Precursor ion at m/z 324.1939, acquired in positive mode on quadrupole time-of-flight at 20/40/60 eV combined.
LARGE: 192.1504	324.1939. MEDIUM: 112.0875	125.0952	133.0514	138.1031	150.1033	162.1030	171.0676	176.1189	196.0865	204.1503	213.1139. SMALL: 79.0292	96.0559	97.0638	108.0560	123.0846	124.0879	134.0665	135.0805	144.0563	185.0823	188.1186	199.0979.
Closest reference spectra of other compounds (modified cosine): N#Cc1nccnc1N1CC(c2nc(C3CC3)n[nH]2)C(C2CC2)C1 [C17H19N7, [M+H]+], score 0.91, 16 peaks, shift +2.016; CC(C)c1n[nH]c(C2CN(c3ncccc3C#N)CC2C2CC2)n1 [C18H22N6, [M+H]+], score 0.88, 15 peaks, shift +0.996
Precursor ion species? [M+H]+
Determine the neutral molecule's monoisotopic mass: 323.1858
Formulas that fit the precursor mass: C14H30FN3S2 (+0.3 ppm), C17H21N7 (+2.4 ppm), C13H27ClFN5O (-6.8 ppm); 25 CHNOPSFCl formulas within 10 ppm
Which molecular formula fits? C17H21N7
Formula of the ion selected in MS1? C17H22N7+
Molecular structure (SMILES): CC(C)c1n[nH]c(C2CN(c3nccnc3C#N)CC2C2CC2)n1
